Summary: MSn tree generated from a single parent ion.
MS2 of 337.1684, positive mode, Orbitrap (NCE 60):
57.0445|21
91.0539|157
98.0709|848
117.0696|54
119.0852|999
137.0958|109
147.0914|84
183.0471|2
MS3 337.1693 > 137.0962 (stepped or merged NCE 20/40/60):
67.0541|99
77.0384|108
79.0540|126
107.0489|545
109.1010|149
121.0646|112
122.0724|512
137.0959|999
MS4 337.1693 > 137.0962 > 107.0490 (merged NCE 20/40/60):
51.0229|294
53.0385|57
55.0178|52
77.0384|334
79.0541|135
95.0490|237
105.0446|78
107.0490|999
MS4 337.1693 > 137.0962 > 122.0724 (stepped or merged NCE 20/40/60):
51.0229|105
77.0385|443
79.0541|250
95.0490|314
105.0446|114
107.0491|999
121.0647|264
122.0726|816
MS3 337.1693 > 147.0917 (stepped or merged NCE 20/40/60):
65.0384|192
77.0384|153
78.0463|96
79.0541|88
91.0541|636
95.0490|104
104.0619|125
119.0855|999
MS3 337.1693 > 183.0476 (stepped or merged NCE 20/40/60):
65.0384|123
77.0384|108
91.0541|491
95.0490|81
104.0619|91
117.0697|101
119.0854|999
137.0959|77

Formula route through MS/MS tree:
C16H25N4O2S+ -(C7H14N4)-> C9H11O2S+
{"adduct": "[M+H]+", "formula": "C16H24N4O2S", "smiles": "Cc1cc(C)c(S(=O)(=O)NCC(C)n2nc(C)nc2C)c(C)c1"}
